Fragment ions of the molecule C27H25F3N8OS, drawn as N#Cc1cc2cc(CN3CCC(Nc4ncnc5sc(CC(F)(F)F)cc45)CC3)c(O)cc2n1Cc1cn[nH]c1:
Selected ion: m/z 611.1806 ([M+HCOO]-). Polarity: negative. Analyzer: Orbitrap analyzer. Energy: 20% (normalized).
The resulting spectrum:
94.9808 5
445.1238 40
465.1302 45
485.1358 100
496.2116 4
525.1611 51
539.2126 13
545.1668 70
565.1730 32 C27H24F3N8OS-
